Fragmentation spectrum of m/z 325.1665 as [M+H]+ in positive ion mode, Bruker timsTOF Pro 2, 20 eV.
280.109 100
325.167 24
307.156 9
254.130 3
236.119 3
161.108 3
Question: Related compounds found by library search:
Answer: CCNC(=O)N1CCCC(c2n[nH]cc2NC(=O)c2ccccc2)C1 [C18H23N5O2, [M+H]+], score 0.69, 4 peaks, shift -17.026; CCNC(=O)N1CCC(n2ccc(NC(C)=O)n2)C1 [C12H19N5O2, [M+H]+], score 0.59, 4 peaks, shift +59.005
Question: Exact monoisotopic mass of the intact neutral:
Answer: 324.1586
Question: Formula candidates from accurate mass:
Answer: C18H20N4O2 (+1.8 ppm), C15H24ClF3N2 (+3.7 ppm), C17H24O6 (+6.0 ppm), C14H26ClFN2O3 (-7.3 ppm), C13H18F2N8 (-9.3 ppm); 33 CHNOPSFCl formulas within 10 ppm
Question: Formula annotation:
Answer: C18H20N4O2
Question: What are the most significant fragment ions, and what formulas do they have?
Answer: 307.156 C18H19N4O+; 280.109 C16H14N3O2+
Question: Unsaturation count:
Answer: 11
Question: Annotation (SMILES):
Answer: N(C(=O)c1ccnc(C2CC2)n1)c1cc(C(=O)NCC)ccc1C
